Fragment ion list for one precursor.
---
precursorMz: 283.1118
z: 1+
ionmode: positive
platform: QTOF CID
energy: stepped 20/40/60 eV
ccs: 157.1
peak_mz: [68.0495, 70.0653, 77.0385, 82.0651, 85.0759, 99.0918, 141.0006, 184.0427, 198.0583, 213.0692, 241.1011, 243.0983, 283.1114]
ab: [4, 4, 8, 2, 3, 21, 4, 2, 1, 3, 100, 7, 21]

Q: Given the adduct [M+H]+, what is the neutral mass? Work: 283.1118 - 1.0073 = 282.1045 Da.
Mass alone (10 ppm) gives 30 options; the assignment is C13H18N2O3S, error +2.5 ppm, RDBE 6.
The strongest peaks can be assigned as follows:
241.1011 C11H17N2O2S+, loss of ketene (C2H2O)
141.0006 C6H5O2S+, loss of C7H14N2O
99.0918 C5H11N2+, loss of C8H8O3S
77.0385 C6H5+, loss of C7H14N2O3S; phenyl
68.0495 C4H6N+, loss of C9H13NO3S
Structural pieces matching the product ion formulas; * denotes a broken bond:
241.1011 *N1CCCN(S(=O)(=O)c2ccccc2)CC1
141.0006 *S(=O)(=O)c1ccccc1
99.0918 *N1CCCN(*)CC1
77.0385 *c1ccccc1
It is 1-[4-(benzenesulfonyl)-1,4-diazepan-1-yl]ethan-1-one, C13H18N2O3S; SMILES string CC(=O)N1CCCN(S(=O)(=O)c2ccccc2)CC1.
